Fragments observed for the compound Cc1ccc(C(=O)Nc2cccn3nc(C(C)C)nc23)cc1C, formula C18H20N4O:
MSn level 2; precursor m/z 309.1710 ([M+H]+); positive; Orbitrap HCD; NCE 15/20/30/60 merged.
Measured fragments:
over 30%: [291.1607 [C18H19N4+], 309.1713 [C18H21N4O+]]
5 to 30%: [105.0697 [C8H9+], 133.0645 [C9H9O+], 133.0759, 222.1027, 249.1137 [C15H13N4+]]
up to 5%: [79.0540]
